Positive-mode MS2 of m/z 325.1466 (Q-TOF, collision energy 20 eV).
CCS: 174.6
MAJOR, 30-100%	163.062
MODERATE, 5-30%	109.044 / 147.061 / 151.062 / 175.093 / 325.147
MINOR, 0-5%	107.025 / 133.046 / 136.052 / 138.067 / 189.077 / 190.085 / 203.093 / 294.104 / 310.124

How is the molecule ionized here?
[M+H]+
Monoisotopic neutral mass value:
324.1386
Which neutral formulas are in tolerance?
C18H17FN4O (+2.1 ppm), C7H20ClF3N8O (-2.3 ppm), C18H20N4S (-4.8 ppm), C13H17F5N4 (+6.1 ppm); 44 CHNOPSFCl formulas within 10 ppm
From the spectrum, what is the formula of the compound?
C18H17FN4O
Annotate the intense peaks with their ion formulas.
310.124 C17H15FN4O+, 190.085 C9H10N4O+, 175.093 C12H12F+, 163.062 C7H7N4O+, 151.062 C6H7N4O+, 147.061 C10H8F+, 136.052 C6H6N3O+, 109.044 C7H6F+
List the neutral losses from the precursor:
CH3 (a methyl radical) to 310.124
Structure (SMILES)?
Cc1noc2ncnc(N3CC4(CCC4)C3c3ccc(F)cc3)c12
